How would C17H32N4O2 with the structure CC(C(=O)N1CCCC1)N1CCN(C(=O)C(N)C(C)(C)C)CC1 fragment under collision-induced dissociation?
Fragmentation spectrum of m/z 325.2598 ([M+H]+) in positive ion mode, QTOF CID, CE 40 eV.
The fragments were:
w, below 5% at m/z 84.0816 [C5H10N+].
m, 5-30% at m/z 212.1768 [C11H22N3O+]	226.1916 [C12H24N3O+].
s, above 30% of base peak at m/z 86.0971 [C5H12N+]	113.1080 [C6H13N2+].
Collision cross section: 178.5
